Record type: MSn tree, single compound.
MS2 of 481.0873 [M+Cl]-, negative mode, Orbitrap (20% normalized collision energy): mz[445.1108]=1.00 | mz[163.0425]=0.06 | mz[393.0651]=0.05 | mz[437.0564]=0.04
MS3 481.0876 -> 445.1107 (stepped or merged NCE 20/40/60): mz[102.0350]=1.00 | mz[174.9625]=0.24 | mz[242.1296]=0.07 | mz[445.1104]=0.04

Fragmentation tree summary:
C21H23Cl2N4O3S- -(ClH)-> C21H22ClN4O3S-
Q: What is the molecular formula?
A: C21H23ClN4O3S
Q: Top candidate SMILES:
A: O=S(=O)(NCc1nn(CCN2CCCC2)c(=O)c2ccccc12)c1cccc(Cl)c1
